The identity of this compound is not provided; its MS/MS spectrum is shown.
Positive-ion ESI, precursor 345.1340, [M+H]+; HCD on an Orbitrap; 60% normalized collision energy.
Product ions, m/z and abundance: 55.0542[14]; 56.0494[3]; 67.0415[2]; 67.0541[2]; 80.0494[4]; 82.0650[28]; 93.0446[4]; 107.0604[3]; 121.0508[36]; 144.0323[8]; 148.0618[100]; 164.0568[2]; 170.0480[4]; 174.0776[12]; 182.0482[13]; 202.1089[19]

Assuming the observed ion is [M+H]+, M is 345.1340 - 1.0073 = 344.1267 Da.
For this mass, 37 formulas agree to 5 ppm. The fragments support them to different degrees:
C12H20N6O4S +0.1 ppm, 100%
C15H17ClN8 +0.7 ppm, 100%
C11H18FN8O2P -2.1 ppm, 100%
Tie-break: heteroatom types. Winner C15H17ClN8 (+0.7 ppm, RDBE 11); runner-up C12H20N6O4S needs more element kinds.
Observed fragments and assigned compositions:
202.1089 C10H12N5+, loss of C5H6ClN3
182.0482 C8H9ClN3+, loss of C7H9N5
174.0776 C8H8N5+, loss of C7H10ClN3
148.0618 C6H6N5+, loss of C9H12ClN3
121.0508 C5H5N4+, loss of C10H13ClN4
82.0650 C5H8N+, loss of C10H10ClN7
55.0542 C4H7+, loss of C11H11ClN8
Pretty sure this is CN(c1ncc(Cl)cn1)C1CCN(c2ccc3nncn3n2)CC1 - formula checks out as C15H17ClN8.
